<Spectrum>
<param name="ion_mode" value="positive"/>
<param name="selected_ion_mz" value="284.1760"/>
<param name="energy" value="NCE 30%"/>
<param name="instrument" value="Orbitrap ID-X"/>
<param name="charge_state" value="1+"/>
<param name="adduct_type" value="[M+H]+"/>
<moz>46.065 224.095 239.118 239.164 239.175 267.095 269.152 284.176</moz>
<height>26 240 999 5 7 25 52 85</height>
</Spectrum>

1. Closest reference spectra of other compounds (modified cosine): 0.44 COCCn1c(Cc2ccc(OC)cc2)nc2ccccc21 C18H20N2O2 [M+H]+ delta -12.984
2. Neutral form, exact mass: 283.1685
3. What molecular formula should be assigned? C17H21N3O
4. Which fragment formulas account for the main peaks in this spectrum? 269.152 C16H19N3O+; 239.118 C15H15N2O+; 224.095 C14H12N2O+
5. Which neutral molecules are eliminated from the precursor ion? CH3 (a methyl radical) to 269.152, C2H7N (dimethylamine or ethylamine) to 239.118
6. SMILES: CN(C)C(=O)Nc1cccc(-c2ccc(N(C)C)cc2)c1
7. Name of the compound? Atglistatin
